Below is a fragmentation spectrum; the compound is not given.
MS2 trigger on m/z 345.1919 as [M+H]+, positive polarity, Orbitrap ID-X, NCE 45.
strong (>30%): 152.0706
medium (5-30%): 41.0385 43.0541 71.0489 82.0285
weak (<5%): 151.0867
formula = C18H24N4O3
smiles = N1(c2cc(OC)ccn2)CCN(C(=O)c2c(C)noc2C(C)C)CC1
